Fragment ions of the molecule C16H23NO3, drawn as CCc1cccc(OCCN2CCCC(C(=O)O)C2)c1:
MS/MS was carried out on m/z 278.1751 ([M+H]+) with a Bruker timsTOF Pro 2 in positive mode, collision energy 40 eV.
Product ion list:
mz,intensity,formula
232.1700,171,C15H22NO+
192.1387,97,C12H18NO+
156.1022,995,C8H14NO2+
149.0965,88,C10H13O+
138.0917,62,C8H12NO+
121.0650,147,C8H9O+
110.0966,999,C7H12N+
99.0440,96,C5H7O2+
96.0808,173,C6H10N+
84.0813,233,C5H10N+
83.0731,138,C5H9N+
82.0656,190,C5H8N+
Ion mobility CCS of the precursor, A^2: 169.9
